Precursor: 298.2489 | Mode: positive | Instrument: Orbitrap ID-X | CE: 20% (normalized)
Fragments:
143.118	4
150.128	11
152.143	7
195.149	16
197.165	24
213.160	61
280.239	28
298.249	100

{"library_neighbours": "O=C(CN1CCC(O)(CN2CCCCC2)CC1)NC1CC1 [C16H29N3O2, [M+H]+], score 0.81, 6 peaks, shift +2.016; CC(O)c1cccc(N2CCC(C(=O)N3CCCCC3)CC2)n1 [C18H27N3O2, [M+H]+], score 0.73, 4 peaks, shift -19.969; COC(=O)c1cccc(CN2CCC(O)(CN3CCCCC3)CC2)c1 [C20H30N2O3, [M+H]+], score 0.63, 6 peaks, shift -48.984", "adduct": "[M+H]+", "formula": "C16H31N3O2", "precursor_ion": "C16H32N3O2+", "fragments": "280.239 C16H30N3O+, 213.160 C11H21N2O2+, 197.165 C11H21N2O+", "smiles": "CC(C)NC(=O)CN1CCC(O)(CN2CCCCC2)CC1", "name": "2-{4-hydroxy-4-[(piperidin-1-yl)methyl]piperidin-1-yl}-N-(propan-2-yl)acetamide"}
